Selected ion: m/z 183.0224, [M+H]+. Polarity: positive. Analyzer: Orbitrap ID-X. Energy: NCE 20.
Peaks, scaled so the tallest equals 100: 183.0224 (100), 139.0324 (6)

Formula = C7H6N2O2S
Smiles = OC(=O)c1c(C)nc2sccn12
